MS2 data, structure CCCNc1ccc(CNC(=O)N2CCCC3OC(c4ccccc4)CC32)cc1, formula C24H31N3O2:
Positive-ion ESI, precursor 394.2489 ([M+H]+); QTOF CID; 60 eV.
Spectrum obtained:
mz,intensity,formula
77.038,5,C6H5+
79.054,2,C6H7+
91.055,2,C7H7+
94.066,14,C6H8N+
100.076,7,C5H10NO+
105.034,3,C7H5O+
106.066,76,C7H8N+
118.065,6,C8H8N+
119.074,14,C8H9N+
126.056,2,C6H8NO2+
136.113,3,C9H14N+
148.113,100,C10H14N+
156.080,4,C11H10N+
184.113,4,C13H14N+
CCS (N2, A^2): 206.8
